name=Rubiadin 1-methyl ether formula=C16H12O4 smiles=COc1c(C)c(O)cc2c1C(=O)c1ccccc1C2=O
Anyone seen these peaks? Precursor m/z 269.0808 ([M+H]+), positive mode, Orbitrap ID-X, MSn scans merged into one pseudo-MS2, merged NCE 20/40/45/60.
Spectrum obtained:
105.033(8.1);115.054(5.8);141.070(9.9);143.049(3.1);152.062(25.8)
153.070(3.1);169.065(5.0);180.057(10.0);181.065(3.5);197.060(10.0)
198.067(4.4);199.039(5.5);208.052(8.4);225.055(7.0);226.062(24.2)
236.047(7.5);239.034(2.4);253.050(8.6);254.057(100.0);269.081(74.6)
